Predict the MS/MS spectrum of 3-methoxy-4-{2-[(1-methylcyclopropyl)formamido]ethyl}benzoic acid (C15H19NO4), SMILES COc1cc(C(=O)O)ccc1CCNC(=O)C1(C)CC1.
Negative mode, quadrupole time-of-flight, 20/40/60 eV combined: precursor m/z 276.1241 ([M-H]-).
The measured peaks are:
strong (>30%): 217.1104 [C13H15NO2-] 232.1337 [C14H18NO2-] 276.1235 [C15H18NO4-]
medium (5-30%): 98.0605 [C5H8NO-] 118.0429 [C8H6O-]
weak (<5%): 106.0417 [C7H6O-]
CCS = 178.9
